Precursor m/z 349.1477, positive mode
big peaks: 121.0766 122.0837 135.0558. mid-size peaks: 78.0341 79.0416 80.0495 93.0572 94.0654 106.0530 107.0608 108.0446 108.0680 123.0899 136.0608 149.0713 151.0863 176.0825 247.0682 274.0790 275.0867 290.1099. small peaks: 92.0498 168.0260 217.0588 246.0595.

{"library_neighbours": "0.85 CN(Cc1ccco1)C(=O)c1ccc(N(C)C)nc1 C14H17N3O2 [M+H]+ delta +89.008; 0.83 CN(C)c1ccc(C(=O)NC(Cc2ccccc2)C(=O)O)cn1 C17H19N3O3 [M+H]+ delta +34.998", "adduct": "[M+H]+", "formula": "C17H18F2N4O2", "precursor_ion": "C17H19F2N4O2+", "fragments": "149.0713 C8H9N2O+, 135.0558 C7H7N2O+, 121.0766 C7H9N2+", "smiles": "CNC(=O)C(NC(=O)c1ccc(N(C)C)nc1)c1ccc(F)c(F)c1", "name": "2-(3,4-difluorophenyl)-2-{[6-(dimethylamino)pyridin-3-yl]formamido}-N-methylacetamide", "instrument": "Bruker timsTOF Pro 2", "collision_energy": "60 eV", "ccs": "191.0"}
